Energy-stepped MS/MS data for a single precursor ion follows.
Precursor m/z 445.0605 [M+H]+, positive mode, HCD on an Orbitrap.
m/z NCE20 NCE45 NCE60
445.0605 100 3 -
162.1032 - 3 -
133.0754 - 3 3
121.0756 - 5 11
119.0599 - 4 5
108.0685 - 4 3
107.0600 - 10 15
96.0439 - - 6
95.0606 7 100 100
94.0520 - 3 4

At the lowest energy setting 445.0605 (C17H16F3N4O3S2+) is the base peak; at the highest, 95.0606 (C5H7N2+) is.
Q: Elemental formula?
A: C17H15F3N4O3S2
Q: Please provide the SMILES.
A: O=S(=O)(c1ccc(-c2cc(C(F)(F)F)on2)s1)N1CCN(c2ccccn2)CC1
Q: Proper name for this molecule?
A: 1-(PYRIDIN-2-YL)-4-({5-[5-(TRIFLUOROMETHYL)-1,2-OXAZOL-3-YL]THIOPHEN-2-YL}SULFONYL)PIPERAZINE
